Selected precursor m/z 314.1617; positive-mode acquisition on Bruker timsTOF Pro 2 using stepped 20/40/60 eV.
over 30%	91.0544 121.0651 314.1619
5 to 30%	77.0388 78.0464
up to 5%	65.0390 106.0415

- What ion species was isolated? [M+H]+
- If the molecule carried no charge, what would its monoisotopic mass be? 313.1539
- From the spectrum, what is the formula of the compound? C16H19N5O2
- Main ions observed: 121.0651 C8H9O+; 91.0544 C7H7+; 78.0464 C6H6+; 77.0388 C6H5+
- Number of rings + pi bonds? 10
- Which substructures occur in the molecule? methoxy, nitrile, urea, benzene ring, pyrazole
- 2D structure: COc1cccc(CNC(=O)Nc2nn(C(C)C)cc2C#N)c1
- What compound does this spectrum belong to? 3-[4-cyano-1-(propan-2-yl)-1H-pyrazol-3-yl]-1-[(3-methoxyphenyl)methyl]urea
